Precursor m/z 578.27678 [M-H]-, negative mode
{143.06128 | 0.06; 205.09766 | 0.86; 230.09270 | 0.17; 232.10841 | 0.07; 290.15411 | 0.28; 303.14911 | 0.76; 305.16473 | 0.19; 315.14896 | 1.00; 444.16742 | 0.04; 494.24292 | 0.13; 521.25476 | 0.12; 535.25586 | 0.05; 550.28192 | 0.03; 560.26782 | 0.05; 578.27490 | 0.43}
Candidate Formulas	C34H37N5O4 (-0.9 ppm), C31H46FNO4S2 (-2.0 ppm), C18H39F6N7O7 (+4.4 ppm); 171 CHNOPSFCl formulas within 5 ppm
Formula	C34H37N5O4
Class	Benzenoids > Benzene and substituted derivatives > Anilides
Groups	amide, aniline nitrogen, benzene ring, morpholine
Smiles	Cc1c(NC(=O)c2ccc(C(C)(C)C)cc2)cccc1-c1cn(C)c(=O)c(Nc2ccc(C(=O)N3CCOCC3)cc2)n1
Instrument	Orbitrap ID-X
Collision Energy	NCE 45%
